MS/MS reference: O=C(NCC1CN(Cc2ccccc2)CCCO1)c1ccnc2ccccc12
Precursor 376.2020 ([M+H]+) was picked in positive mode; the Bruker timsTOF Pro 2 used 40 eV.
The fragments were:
high, over 30%: m/z 91.0547 [C7H7+]
mid, 5 to 30%: m/z 156.0451 [C10H6NO+], 204.1394 [C13H18NO+]
low, up to 5%: m/z 128.0501 [C9H6N+], 202.1232 [C13H16NO+], 112.0770 [C6H10NO+], 211.0883 [C13H11N2O+], 229.0979 [C13H13N2O2+], 246.0916
CCS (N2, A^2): 189.9
